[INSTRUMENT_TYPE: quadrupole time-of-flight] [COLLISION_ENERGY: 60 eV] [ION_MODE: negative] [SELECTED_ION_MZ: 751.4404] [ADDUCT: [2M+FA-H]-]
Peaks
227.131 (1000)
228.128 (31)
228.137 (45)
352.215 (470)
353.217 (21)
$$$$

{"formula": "C20H27N5O", "groups": "urea; benzene ring", "smiles": "c1cc(-c2nnc3n2CCCCC3)ccc1NC(=O)NC1CCCCC1"}
